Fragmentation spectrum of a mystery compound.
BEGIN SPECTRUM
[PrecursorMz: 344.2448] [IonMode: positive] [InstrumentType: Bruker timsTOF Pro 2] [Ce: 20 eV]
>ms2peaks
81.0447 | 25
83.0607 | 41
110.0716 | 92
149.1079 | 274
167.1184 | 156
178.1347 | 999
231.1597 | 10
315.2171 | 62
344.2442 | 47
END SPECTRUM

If [M+H]+ is correct, the neutral compound is 344.2448 - 1.0073 = 343.2375 Da.
Within 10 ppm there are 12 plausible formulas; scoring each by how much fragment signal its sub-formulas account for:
C19H29N5O +0.9 ppm, 100%
C16H30FN5O2 -2.4 ppm, 99%
C17H34N3O2P -3.9 ppm, 100%
Tie-break: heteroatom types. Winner C19H29N5O (+0.9 ppm, RDBE 8); runner-up C17H34N3O2P needs more element kinds.
Main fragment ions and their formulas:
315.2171 C18H27N4O+, loss of CH3N
178.1347 C10H16N3+, loss of C9H14N2O
167.1184 C9H15N2O+, loss of C10H15N3
149.1079 C9H13N2+, loss of C10H17N3O
110.0716 C5H8N3+, loss of C14H22N2O
83.0607 C4H7N2+, loss of C15H23N3O
Portions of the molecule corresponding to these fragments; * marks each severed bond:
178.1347 *CNCc1ccnn1C1CCCC1
167.1184 *C1CCCOC1c1cnn(C)c1
149.1079 *Cc1ccnn1C1CCCC1
110.0716 *CNCc1ccnn1*
These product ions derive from Cn1cc(C2OCCCC2CNCc2ccnn2C2CCCC2)cn1, molecular formula C19H29N5O.
